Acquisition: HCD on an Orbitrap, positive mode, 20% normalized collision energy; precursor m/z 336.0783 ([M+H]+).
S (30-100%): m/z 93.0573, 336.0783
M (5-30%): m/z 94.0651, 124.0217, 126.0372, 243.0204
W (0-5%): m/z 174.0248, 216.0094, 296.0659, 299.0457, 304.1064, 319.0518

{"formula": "C16H12F3N3S", "smiles": "N#CC(=C(N)Sc1ccc(N)cc1)c1ccccc1C(F)(F)F"}
